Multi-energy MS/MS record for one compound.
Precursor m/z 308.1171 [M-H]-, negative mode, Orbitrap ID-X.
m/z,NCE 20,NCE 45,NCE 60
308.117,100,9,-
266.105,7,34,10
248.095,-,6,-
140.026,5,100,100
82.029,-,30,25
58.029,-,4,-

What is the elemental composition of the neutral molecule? C15H20ClN3O2. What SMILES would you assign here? CC(=O)N1CCN(CC(=O)Nc2cc(Cl)ccc2C)CC1. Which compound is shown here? 2-(4-acetylpiperazin-1-yl)-N-(5-chloro-2-methylphenyl)acetamide.
